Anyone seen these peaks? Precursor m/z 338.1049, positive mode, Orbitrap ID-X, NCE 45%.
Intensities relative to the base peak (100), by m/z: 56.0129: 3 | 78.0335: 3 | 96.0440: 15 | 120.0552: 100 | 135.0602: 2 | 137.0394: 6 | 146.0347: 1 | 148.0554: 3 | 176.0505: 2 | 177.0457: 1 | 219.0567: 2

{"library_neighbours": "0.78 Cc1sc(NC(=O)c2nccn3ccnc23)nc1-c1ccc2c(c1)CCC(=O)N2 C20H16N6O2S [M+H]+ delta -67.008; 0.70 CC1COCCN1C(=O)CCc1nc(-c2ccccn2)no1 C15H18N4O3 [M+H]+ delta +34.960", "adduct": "[M+H]+", "formula": "C17H12FN5O2", "precursor_ion": "C17H13FN5O2+", "smiles": "Cc1ccc(-c2nnc(Cc3nc(-c4ccccn4)no3)o2)cc1F"}
